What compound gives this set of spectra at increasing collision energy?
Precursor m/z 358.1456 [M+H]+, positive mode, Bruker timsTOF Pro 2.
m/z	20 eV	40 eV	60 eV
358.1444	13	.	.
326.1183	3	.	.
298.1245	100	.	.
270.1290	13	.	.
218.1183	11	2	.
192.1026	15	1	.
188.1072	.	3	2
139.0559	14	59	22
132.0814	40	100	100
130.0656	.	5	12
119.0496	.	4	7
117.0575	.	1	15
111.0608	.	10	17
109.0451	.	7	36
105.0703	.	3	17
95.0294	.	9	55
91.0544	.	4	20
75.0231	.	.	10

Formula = C20H20FNO4
Name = methyl 2-[2-(3-fluorophenoxy)propanoyl]-1,2,3,4-tetrahydroisoquinoline-1-carboxylate
Smiles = COC(=O)C1c2ccccc2CCN1C(=O)C(C)Oc1cccc(F)c1
